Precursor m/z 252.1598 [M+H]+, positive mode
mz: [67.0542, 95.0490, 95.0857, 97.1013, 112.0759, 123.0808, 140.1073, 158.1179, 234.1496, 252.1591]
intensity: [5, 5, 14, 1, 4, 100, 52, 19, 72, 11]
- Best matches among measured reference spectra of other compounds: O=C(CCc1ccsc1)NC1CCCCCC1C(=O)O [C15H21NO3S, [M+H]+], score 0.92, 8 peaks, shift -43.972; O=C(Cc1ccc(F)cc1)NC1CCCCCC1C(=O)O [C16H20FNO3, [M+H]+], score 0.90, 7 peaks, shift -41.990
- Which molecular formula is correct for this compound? C14H21NO3
- Tentative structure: O=C(NC1CCCCCC1C(=O)O)C1CC=CC1
- Assigned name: 2-(cyclopent-3-ene-1-amido)cycloheptane-1-carboxylic acid
- Which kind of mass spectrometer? Bruker timsTOF Pro 2
- CE: 20 eV
- CCS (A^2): 154.5
